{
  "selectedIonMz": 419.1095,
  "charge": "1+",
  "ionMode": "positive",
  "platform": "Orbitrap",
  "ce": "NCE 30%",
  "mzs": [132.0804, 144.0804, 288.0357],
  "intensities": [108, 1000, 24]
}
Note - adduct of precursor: [M+H]+
Which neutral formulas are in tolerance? C20H22N2O4S2 (+0.3 ppm), C19H24ClFO5S (+1.3 ppm), C19H25F2O2PS2 (+4.9 ppm); 126 CHNOPSFCl formulas within 5 ppm
Formula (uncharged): C20H22N2O4S2
Structure, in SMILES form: O=S1(=O)CC(NCCc2c[nH]c3ccccc23)C(S(=O)(=O)c2ccccc2)C1
